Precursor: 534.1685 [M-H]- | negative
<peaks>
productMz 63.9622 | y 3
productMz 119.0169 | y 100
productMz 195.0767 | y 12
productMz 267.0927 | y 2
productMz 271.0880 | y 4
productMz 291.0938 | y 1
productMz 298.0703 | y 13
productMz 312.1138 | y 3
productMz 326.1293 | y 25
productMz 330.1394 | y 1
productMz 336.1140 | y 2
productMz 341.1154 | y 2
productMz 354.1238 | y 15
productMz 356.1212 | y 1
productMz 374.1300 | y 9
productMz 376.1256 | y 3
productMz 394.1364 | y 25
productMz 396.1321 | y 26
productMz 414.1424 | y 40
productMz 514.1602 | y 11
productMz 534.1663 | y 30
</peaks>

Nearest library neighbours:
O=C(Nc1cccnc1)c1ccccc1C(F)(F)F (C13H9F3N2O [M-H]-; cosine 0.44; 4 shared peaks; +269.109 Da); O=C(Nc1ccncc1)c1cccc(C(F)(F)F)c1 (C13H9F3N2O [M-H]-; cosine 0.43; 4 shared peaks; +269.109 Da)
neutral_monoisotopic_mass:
535.1764
Formula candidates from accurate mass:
C23H29F4N3O5S (-1.2 ppm), C37H26FNS (-2.3 ppm), C27H35FNO3PS2 (-4.2 ppm), C26H31ClF5NOS (+4.2 ppm), C21H34F4NO6PS (-4.3 ppm); 227 CHNOPSFCl formulas within 5 ppm
What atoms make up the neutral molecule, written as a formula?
C23H29F4N3O5S
Which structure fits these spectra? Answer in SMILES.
CCC(NC(=O)C(CS(=O)(=O)CC1CC1)NC(c1ccc(F)cc1)C(F)(F)F)C(=O)C(=O)NC1CC1
Instrument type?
Orbitrap ID-X
Energy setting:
NCE 15
